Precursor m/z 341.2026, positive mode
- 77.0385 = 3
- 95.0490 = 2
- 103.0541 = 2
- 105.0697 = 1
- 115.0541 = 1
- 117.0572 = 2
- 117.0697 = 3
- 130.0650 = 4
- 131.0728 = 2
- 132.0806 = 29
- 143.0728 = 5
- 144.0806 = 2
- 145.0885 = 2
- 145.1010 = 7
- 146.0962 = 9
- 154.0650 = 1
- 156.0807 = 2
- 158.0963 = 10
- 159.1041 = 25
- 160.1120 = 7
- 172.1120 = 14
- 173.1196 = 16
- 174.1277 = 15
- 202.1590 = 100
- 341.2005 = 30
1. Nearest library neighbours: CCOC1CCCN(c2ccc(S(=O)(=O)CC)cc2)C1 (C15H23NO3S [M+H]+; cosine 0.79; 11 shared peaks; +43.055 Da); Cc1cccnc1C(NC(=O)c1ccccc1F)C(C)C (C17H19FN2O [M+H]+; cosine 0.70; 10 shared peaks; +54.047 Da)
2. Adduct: [M+H]+
3. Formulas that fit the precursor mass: C21H25FN2O (+0.7 ppm), C23H29Cl (-1.3 ppm), C12H28N4O7 (-1.4 ppm), C13H32N4O2S2 (-4.0 ppm), C20H30ClFO (-4.7 ppm); 16 CHNOPSFCl formulas within 5 ppm
4. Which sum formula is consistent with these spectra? C21H25FN2O
5. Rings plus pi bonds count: 10
6. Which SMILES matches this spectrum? CCCN1CCCc2cc(CCNC(=O)c3ccccc3F)ccc21
7. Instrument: Orbitrap ID-X, MSn scans merged into one pseudo-MS2
8. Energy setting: merged NCE 20/30/40/60
